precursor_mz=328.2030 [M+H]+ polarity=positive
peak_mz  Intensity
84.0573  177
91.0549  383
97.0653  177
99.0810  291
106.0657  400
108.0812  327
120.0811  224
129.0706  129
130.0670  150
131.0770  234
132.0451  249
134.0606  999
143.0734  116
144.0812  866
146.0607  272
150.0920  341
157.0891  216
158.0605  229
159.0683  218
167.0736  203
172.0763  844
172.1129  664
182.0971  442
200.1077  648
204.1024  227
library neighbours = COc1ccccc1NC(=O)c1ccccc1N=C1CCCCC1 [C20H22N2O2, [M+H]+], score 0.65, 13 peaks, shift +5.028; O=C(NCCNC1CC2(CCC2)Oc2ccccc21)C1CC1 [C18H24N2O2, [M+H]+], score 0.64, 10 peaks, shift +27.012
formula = C19H25N3O2
precursor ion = C19H26N3O2+
fragments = 200.1077 C13H14NO+, 172.1129 C12H14N+, 172.0763 C11H10NO+, 144.0812 C10H10N+, 134.0606 C8H8NO+
diagnostic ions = 91.0549 = benzyl/tropylium
rdbe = 9
smiles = Cc1cc(C)nn1Cc1cccc(NC(=O)C2(COC)CCC2)c1
instrument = Bruker timsTOF Pro 2
collision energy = 40 eV
ccs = 178.5
